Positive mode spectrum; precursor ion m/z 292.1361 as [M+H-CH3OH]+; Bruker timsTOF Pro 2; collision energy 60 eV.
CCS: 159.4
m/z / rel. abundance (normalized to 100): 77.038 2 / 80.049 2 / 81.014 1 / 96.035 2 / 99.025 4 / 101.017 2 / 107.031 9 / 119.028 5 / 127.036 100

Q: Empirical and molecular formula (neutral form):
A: C15H19F2N5O
Q: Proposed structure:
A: COC1CCN(c2nnnn2Cc2cc(F)ccc2F)CC1C
